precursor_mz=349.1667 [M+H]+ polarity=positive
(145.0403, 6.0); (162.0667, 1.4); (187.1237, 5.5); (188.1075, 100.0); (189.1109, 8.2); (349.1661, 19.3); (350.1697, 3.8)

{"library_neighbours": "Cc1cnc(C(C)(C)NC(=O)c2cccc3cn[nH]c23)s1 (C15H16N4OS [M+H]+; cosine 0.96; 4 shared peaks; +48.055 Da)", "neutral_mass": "348.1586", "candidate_formulas": "C20H20N4O2 (+2.3 ppm), C10H26F2N6OS2 (+4.8 ppm), C9H22F2N6O6 (+7.3 ppm); 61 CHNOPSFCl formulas within 10 ppm", "formula": "C20H20N4O2", "groups": "amide; lactam; benzene ring; pyrazole", "smiles": "N1(CC(NC(=O)c2cccc3cn[nH]c23)c2ccccc2)CCCC1=O", "instrument": "Bruker timsTOF Pro 2", "collision_energy": "20 eV", "ccs": "182.1"}
